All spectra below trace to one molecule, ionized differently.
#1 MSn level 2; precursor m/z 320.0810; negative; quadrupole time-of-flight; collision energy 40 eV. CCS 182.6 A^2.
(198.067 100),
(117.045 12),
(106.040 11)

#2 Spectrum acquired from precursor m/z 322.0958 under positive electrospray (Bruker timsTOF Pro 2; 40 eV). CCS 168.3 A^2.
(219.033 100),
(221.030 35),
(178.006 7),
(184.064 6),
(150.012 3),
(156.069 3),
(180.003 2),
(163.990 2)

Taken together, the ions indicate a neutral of 321.0883 from 320.0810 as [M-H]-; 321.0885 from 322.0958 as [M+H]+.
Formula: C15H16ClN3O3
For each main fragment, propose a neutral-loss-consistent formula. from the [M+H]+ precursor, 219.033 C11H8ClN2O+
What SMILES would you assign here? CC(CNC(=O)c1cn(C)nc1-c1ccccc1Cl)C(=O)O
